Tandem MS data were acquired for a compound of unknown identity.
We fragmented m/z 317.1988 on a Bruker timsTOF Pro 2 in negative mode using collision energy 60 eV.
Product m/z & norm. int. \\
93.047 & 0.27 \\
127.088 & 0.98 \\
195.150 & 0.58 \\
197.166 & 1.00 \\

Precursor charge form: [M-H]-. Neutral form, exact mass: 318.2056. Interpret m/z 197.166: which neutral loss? C6H4N2O. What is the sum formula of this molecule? C17H26N4O2. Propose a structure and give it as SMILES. CC(C)C(C)NC(=O)C1CCN(C(=O)Nc2ccncc2)CC1.
